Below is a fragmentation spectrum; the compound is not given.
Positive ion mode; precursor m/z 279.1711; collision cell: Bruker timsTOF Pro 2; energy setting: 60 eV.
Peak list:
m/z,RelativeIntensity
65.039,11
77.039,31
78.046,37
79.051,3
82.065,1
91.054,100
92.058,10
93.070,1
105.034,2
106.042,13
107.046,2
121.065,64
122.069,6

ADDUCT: [M+H]+
NEUTRAL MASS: 278.1630
PRECURSOR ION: C15H23N2O3+
FRAGMENTS: 121.065 C8H9O+, 106.042 C7H6O+, 91.054 C7H7+, 78.046 C6H6+, 77.039 C6H5+, 65.039 C5H5+
DIAGNOSTIC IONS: 91.054 = benzyl/tropylium, 77.039 = phenyl
FORMULA: C15H22N2O3
RDBE: 6
GROUPS: amide; methoxy; tertiary amine; benzene ring; pyrrolidine
SMILES: COCC1(C(N)=O)CCCN1Cc1cccc(OC)c1
